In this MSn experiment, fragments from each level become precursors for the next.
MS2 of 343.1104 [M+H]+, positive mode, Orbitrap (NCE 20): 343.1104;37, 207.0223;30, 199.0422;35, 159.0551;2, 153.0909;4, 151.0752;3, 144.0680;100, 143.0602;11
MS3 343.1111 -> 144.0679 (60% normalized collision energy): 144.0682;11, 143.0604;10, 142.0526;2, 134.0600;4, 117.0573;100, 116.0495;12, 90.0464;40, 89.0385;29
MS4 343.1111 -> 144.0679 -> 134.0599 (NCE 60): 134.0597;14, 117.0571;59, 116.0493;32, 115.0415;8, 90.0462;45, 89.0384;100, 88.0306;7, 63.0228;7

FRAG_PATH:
C18H19N2O3S+ -(C9H11O3S)-> C9H8N2+
Formula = C18H18N2O3S
Smiles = c1(NS(=O)(=O)c2ccc(C)cc2OCC)cccc2cccnc12
